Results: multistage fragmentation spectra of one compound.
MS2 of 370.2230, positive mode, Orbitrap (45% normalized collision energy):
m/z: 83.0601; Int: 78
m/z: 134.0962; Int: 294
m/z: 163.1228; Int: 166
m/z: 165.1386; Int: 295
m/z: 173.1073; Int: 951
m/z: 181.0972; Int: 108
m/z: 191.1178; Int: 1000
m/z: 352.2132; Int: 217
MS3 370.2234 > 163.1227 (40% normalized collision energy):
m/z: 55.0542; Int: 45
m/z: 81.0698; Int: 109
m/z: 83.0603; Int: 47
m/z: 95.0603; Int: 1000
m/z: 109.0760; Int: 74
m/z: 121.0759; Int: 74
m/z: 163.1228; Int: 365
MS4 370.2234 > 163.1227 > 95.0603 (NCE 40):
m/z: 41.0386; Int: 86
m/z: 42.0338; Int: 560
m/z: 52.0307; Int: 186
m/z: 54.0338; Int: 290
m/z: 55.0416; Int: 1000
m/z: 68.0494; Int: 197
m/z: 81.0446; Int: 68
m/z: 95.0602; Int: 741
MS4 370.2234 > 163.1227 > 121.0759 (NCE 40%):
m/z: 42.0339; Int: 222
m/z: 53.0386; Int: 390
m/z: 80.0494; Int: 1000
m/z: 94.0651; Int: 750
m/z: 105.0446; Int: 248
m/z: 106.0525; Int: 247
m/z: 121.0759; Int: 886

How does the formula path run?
C20H28N5O2+ -(C10H13N3O2)-> C10H15N2+ -(C5H8)-> C5H7N2+
C20H28N5O2+ -(C10H13N3O2)-> C10H15N2+ -(C3H6)-> C7H9N2+
ADDUCT: [M+H]+
FORMULA: C20H27N5O2
SMILES: Cn1cc(C(=O)Nc2ccc(N3CCOCC3)cn2)c(C2CCCCC2)n1
